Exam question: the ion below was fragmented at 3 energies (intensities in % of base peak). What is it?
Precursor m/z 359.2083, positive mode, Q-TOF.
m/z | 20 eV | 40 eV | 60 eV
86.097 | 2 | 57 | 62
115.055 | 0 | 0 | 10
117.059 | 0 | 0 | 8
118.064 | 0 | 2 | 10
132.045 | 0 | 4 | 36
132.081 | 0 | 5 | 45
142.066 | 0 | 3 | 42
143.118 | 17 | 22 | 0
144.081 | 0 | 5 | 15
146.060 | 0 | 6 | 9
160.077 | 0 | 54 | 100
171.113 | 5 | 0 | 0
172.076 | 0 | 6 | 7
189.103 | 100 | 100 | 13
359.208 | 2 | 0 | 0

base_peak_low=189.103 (C11H13N2O+); base_peak_high=160.077 (C10H10NO+)
What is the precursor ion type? [M+H]+. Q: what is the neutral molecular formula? C19H26N4O3. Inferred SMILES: CC(C)CC(NC(=O)CN)C(=O)N1CCC2(C1)C(=O)Nc1ccccc12. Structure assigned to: 2-amino-N-[(2S)-4-methyl-1-oxo-1-{2-oxo-1,2-dihydrospiro[indole-3,3'-pyrrolidin]-1'-yl}pentan-2-yl]acetamide.
